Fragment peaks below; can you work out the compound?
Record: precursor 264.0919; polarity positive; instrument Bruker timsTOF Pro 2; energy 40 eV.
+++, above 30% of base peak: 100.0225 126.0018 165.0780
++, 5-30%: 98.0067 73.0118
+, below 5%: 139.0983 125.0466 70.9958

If [M+H]+ is correct, the neutral compound is 264.0919 - 1.0073 = 263.0846 Da.
Elemental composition C11H13N5OS (+2.1 ppm, RDBE 8), picked from 19 formulas within 10 ppm.
Taking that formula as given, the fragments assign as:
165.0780 C7H9N4O+, loss of C4H5NS
139.0983 C6H11N4+, loss of C5H3NOS
126.0018 C5H4NOS+, loss of C6H10N4
100.0225 C4H6NS+, loss of C7H8N4O
98.0067 C4H4NS+, loss of C7H10N4O
Verdict: c1(C(=O)Nc2nnc(C)n2C2CC2)scnc1C (formula C11H13N5OS).
